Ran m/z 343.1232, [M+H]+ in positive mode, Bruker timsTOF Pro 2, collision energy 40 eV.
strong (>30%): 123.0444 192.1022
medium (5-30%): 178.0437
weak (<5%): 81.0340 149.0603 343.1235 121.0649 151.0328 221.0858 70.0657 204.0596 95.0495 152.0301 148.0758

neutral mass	342.1150
candidate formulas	C11H17F3N4O5 (+2.4 ppm), C17H18N4O2S (+2.6 ppm), C12H24FN2O4PS (-5.6 ppm), C16H22O6S (+6.5 ppm), C10H20F5N2O3P (+8.0 ppm); 79 CHNOPSFCl formulas within 10 ppm
formula	C17H18N4O2S
fragments	192.1022 C11H14NO2+; 178.0437 C8H8N3S+; 149.0603 C9H9O2+; 123.0444 C7H7O2+; 81.0340 C5H5O+
name	1-(2,5-dimethylfuran-3-carbonyl)-4-{thieno[3,2-d]pyrimidin-4-yl}piperazine
smiles	C1CN(C(=O)c2cc(C)oc2C)CCN1c1ncnc2ccsc12
